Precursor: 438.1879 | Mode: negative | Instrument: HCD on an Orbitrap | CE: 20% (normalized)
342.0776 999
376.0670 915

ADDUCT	[M+Cl]-
FORMULA	C21H27F2N5O
PRECURSOR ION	C21H27ClF2N5O-
SMILES	CCNc1cc(N2CCCC(CCC(=O)NCc3cc(F)cc(F)c3)C2)ncn1
